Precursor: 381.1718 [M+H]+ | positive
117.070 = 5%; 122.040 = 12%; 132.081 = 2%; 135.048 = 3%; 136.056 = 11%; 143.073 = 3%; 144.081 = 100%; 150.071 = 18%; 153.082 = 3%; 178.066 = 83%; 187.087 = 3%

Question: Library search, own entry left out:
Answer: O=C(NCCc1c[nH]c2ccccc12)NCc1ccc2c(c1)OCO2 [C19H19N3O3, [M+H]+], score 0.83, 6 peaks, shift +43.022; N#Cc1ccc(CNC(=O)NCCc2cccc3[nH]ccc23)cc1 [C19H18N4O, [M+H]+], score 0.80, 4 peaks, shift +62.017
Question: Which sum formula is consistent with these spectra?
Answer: C21H21FN4O2
Question: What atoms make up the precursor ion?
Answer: C21H22FN4O2+
Question: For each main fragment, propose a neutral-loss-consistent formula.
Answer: 178.066 C10H9FNO+, 150.071 C9H9FN+, 144.081 C10H10N+
Question: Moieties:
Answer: lactam, urea, benzene ring, indole, aryl fluoride
Question: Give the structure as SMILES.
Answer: O=C(NCCc1c[nH]c2ccccc12)NC1CC(=O)N(c2ccc(F)cc2)C1
Question: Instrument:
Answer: Orbitrap ID-X
Question: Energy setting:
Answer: 60% (normalized)
